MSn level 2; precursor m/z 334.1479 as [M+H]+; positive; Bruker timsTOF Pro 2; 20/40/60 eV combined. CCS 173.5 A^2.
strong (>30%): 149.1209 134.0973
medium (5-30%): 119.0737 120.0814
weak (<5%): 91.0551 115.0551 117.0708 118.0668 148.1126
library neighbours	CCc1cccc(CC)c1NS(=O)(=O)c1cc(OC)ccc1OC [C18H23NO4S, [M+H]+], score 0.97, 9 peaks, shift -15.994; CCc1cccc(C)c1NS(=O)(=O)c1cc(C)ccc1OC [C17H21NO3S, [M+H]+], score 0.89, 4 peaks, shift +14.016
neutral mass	333.1399
formula	C18H23NO3S
smiles	COc1ccc(C)cc1S(=O)(=O)Nc1c(CC)cccc1CC
name	N-(2,6-diethylphenyl)-2-methoxy-5-methylbenzene-1-sulfonamide
